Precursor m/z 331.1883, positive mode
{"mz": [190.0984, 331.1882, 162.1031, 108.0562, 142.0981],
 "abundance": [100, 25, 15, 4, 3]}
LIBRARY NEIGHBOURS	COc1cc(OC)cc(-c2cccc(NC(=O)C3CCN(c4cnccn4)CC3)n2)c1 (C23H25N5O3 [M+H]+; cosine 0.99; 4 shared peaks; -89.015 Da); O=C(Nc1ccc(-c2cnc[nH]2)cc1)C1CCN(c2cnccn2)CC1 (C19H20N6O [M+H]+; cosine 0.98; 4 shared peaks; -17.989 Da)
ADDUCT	[M+H]+
NEUTRAL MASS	330.1804
FORMULA	C16H22N6O2
SMILES	COCCn1ccc(NC(=O)C2CCN(c3cnccn3)CC2)n1
INSTRUMENT	Bruker timsTOF Pro 2
COLLISION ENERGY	20 eV
CCS	172.6
